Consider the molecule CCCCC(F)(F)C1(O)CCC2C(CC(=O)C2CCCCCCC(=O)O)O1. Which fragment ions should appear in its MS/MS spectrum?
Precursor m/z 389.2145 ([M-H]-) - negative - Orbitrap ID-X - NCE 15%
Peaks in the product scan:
above 30% of base peak | 331.1897	351.1959	371.2019	389.2126
5-30% | 209.1178	287.2004
below 5% | 221.1175	313.1795
